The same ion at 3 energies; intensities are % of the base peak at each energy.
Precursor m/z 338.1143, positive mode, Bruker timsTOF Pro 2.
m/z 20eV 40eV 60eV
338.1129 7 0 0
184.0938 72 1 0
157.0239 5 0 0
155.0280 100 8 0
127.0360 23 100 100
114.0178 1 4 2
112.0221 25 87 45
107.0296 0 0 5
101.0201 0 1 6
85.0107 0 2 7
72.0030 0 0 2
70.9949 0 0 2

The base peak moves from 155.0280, C6H7N2OS+, at the lowest energy to 127.0360, C7H5F2+, at the highest.
{"adduct": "[M+H]+", "formula": "C16H17F2N3OS", "smiles": "c1cc(CN(C(=O)NCc2ncc(C)s2)C2CC2)c(F)cc1F"}
